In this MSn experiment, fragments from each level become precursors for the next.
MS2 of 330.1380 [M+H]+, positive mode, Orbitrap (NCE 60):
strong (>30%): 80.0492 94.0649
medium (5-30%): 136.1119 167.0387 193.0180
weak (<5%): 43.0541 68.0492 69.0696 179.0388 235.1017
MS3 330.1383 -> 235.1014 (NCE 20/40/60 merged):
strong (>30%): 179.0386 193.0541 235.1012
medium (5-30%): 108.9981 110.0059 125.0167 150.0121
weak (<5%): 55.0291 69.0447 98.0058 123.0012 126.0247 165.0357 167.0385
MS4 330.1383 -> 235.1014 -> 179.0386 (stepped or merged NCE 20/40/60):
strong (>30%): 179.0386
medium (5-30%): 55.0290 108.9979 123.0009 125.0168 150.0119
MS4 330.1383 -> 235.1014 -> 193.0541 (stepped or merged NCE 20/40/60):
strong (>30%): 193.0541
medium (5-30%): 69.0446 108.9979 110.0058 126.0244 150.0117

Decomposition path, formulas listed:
C16H20N5OS+ -(C5H5NO)-> C11H15N4S+ -(C4H8)-> C7H7N4S+
C16H20N5OS+ -(C5H5NO)-> C11H15N4S+ -(C3H6)-> C8H9N4S+
1. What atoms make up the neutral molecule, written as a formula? C16H19N5OS
2. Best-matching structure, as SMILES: CC(C)CC(C(=O)Nc1n[nH]c(-c2cccs2)n1)n1cccc1
